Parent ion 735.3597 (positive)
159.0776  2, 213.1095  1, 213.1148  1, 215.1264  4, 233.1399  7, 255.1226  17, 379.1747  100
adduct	[2M+Na]+
formula	C19H24N4O3
precursor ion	C38H48N8NaO6+
fragments	379.1747 C19H24N4NaO3+; 233.1399 C12H17N4O+; 215.1264 C10H16N4Na+
rdbe	10
smiles	COc1ccccc1OCC(=O)N1CCCC1c1ccc(N(C)C)nn1
name	1-{2-[6-(dimethylamino)pyridazin-3-yl]pyrrolidin-1-yl}-2-(2-methoxyphenoxy)ethan-1-one
instrument	Bruker timsTOF Pro 2
collision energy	20/40/60 eV combined
ccs	269.2
